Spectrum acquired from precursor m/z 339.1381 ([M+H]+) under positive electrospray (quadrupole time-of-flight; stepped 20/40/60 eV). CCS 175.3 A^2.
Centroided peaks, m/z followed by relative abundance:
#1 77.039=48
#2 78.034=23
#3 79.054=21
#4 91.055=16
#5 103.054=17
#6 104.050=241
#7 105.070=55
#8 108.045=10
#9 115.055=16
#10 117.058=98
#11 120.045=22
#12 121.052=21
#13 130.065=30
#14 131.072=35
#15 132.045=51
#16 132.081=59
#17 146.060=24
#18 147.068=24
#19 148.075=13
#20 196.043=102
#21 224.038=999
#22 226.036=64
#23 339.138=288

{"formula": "C16H22N2O4S", "smiles": "CC1CN(C(=O)c2cccc(N3CCCS3(=O)=O)c2)C(C)CO1", "name": "2-[3-(2,5-dimethylmorpholine-4-carbonyl)phenyl]-1lambda6,2-thiazolidine-1,1-dione"}
